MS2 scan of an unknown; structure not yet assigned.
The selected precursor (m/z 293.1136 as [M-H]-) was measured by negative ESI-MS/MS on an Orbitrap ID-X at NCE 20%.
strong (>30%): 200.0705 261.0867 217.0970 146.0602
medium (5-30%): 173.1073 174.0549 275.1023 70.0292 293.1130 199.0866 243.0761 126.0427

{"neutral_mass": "294.1216", "precursor_ion": "C14H17N2O5-", "fragments": "261.0867 C13H13N2O4-, 217.0970 C12H13N2O2-, 200.0705 C12H10NO2-, 173.1073 C11H13N2-, 146.0602 C9H8NO-", "neutral_losses": "CH4O (methanol) to 261.0867", "formula": "C14H18N2O5", "rdbe": "7", "class": "Organic acids and derivatives > Carboxylic acids and derivatives > Amino acids, peptides, and analogues", "groups": "carboxylic acid; ester; amide; methoxy; primary amine; benzene ring", "smiles": "COC(=O)C(Cc1ccccc1)NC(=O)C(N)CC(=O)O", "name": "aspartame"}
